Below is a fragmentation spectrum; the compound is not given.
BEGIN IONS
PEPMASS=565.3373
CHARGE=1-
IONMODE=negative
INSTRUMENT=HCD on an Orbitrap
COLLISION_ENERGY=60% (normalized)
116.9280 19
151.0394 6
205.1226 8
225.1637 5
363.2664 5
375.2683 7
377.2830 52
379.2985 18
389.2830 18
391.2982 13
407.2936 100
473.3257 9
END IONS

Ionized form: [M+HCOO]-
Which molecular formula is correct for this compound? C30H48O7
Enter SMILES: CC1(C)CCC2(C(=O)O)CCC3(C)C(=CCC4C5(C)CC(O)C(O)C(CO)(CO)C5CCC43C)C2C1O
Which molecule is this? Bellericagenin B
Commonly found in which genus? Poraqueiba
